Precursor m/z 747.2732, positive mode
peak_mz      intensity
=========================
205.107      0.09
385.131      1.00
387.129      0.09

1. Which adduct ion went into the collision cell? [2M+Na]+
2. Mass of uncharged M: 362.1413
3. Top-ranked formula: C17H22N4O3S
4. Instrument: Bruker timsTOF Pro 2
5. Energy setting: stepped 20/40/60 eV
6. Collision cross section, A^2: 250.8
